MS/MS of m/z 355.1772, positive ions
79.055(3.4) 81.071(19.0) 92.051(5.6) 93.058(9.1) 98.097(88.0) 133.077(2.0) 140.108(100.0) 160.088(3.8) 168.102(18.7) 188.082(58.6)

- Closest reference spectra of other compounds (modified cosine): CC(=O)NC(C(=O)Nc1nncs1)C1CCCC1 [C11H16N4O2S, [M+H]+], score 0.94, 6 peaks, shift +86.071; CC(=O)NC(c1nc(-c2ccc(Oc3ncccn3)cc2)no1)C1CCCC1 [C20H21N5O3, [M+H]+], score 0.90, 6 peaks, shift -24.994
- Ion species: [M+H]+
- Formulas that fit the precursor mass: C19H22N4O3 (+2.1 ppm), C16H26N4O3S (-7.4 ppm), C9H23ClF4N8 (+8.2 ppm), C12H27N4O6P (+8.8 ppm); 51 CHNOPSFCl formulas within 10 ppm
- Neutral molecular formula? C19H22N4O3
- Note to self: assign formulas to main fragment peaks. 188.082 C10H10N3O+; 168.102 C9H14NO2+; 160.088 C9H10N3+; 140.108 C8H14NO+; 98.097 C6H12N+; 93.058 C6H7N+; 92.051 C6H6N+; 81.071 C6H9+
- Present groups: amide, benzene ring
- Putative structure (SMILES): CC(=O)NC(C(=O)Nc1ccc(Oc2cnccn2)cc1)C1CCCC1
- Which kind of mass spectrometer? Bruker timsTOF Pro 2
- Which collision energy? stepped 20/40/60 eV
- CCS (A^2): 275.9
